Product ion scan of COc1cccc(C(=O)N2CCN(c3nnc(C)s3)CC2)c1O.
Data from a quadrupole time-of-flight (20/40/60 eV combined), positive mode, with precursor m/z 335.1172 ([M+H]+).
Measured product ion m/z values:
LOW (≤ 5 %): 93.034 [C6H5O+]; 99.002 [C3H3N2S+] | MID (5–30 %): 335.117 [C15H19N4O3S+]; 108.021; 142.044 [C5H8N3S+]; 136.016; 77.039 [C6H5+] | HIGH (> 30 %): 185.086 [C7H13N4S+]; 151.039 [C8H7O3+]
Collision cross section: 178.4
